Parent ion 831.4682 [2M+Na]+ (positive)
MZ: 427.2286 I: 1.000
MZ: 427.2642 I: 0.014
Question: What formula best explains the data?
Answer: C19H31F3N4O2
Question: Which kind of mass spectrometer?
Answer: Bruker timsTOF Pro 2
Question: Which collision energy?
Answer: 40 eV
